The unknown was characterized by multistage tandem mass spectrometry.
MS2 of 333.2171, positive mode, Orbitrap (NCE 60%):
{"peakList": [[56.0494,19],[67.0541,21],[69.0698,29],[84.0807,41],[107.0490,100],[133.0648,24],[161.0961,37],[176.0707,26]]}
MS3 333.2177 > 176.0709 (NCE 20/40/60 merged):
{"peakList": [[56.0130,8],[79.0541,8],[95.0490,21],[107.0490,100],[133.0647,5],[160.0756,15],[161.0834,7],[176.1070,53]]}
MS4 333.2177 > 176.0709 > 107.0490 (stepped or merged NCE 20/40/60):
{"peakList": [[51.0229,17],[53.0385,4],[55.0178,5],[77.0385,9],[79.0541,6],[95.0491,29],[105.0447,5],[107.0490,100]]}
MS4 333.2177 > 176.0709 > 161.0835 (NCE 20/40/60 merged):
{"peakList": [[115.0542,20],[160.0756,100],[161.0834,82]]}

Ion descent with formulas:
C19H29N2O3+ -(C9H19NO)-> C10H10NO2+ -(C3H3NO)-> C7H7O+
Question: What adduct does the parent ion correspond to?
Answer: [M+H]+
Question: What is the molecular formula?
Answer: C19H28N2O3
Question: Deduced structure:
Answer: CC1(C)CC(NC(=O)N2CCC(c3ccc(O)cc3)CC2)CCO1
